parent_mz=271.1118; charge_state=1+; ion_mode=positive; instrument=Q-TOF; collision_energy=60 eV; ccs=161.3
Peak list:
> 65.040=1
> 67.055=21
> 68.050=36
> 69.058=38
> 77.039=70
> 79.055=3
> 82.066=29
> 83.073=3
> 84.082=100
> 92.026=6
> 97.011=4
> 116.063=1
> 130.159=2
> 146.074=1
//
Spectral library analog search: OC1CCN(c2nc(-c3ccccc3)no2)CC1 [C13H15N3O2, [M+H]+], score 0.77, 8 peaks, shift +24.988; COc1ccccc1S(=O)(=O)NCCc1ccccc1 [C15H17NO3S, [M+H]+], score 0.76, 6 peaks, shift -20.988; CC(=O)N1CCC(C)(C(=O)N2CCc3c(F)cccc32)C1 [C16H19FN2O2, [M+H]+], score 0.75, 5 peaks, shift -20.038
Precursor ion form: [M+H]+
If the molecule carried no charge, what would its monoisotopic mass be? 270.1038
Candidate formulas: C12H16ClFN4 (-0.8 ppm), C12H18N2O3S (+2.6 ppm), C10H15FN6S (-6.6 ppm), C11H21Cl2FN2 (-7.6 ppm), C14H19ClO3 (+8.3 ppm); 28 CHNOPSFCl formulas within 10 ppm
What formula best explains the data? C12H18N2O3S
What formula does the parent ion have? C12H19N2O3S+
Which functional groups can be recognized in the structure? methoxy, primary amine, sulfonamide, benzene ring
Which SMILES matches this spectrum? COc1ccccc1S(=O)(=O)NC(CN)C1CC1
